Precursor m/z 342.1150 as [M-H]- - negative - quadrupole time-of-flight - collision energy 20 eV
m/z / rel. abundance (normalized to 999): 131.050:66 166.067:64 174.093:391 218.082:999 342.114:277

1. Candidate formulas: C19H18FNO4 (+0.8 ppm), C20H14FN5 (-3.1 ppm), C10H17F4N7S (+6.0 ppm); 65 CHNOPSFCl formulas within 10 ppm
2. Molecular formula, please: C19H18FNO4
3. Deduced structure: O=C(O)c1ccccc1CCC(=O)N1CCOc2cccc(F)c2C1
